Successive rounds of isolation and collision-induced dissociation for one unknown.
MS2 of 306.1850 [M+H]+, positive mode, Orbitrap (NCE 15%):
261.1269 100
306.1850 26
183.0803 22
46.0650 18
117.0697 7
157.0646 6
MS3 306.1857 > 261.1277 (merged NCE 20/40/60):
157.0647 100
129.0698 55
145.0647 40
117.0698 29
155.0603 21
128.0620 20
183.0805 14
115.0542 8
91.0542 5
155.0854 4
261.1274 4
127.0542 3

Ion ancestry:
C21H24NO+ -(C2H7N)-> C19H17O+
What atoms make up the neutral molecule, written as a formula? C21H23NO
Propose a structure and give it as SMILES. c1cccc2c(OCCC(c3ccccc3)N(C)C)cccc12
Molecule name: Dapoxetine
